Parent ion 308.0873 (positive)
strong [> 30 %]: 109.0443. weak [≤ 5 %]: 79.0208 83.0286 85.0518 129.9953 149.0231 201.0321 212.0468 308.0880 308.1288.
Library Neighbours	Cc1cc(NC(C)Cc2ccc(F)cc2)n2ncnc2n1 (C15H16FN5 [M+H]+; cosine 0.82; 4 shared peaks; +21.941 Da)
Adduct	[M+H]+
Candidate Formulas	C14H14FN3O2S (+3.1 ppm), C11H13ClF3N5 (-3.7 ppm), C8H16F3N3O4S (-4.4 ppm); 25 CHNOPSFCl formulas within 5 ppm
Formula	C14H14FN3O2S
Groups	amide; benzene ring; thiazole; aryl fluoride
Smiles	c1(C(=O)NCC)nc(C(=O)NCc2ccccc2F)cs1
Instrument	Orbitrap ID-X
Collision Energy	stepped or merged NCE 20/30/60
